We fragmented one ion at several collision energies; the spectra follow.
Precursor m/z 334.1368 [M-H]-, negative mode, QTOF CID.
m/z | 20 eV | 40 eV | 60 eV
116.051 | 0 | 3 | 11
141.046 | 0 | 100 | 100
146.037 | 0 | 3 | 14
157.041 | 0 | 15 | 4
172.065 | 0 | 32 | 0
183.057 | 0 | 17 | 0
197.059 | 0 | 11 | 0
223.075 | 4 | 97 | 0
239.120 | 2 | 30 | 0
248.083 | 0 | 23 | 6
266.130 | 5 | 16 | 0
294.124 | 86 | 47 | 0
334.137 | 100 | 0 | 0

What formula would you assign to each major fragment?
294.124 C17H16N3O2-
Predicted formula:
C17H19F2N3O2
Assigned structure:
O=C(CCC1CCCO1)Nc1cnn(-c2ccccc2)c1C(F)F
